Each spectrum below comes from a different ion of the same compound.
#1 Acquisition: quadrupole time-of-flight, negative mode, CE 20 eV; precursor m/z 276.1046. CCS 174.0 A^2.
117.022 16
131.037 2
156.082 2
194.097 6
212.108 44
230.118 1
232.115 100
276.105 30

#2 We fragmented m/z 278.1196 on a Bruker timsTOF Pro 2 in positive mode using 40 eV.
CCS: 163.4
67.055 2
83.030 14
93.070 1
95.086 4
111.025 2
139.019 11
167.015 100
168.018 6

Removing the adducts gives 277.1119 from 276.1046 as [M-H]-, 277.1123 from 278.1196 as [M+H]+.
Provide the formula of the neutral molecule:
C15H16FNO3
Q: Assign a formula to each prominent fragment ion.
from the [M-H]- precursor, 232.115 C14H15FNO-, 212.108 C14H14NO-, 194.097 C14H12N-, 117.022 C7H3NO-
Best-matching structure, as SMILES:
O=C(O)c1ccc(C(=O)NCC2(C3CC3)CC2)c(F)c1
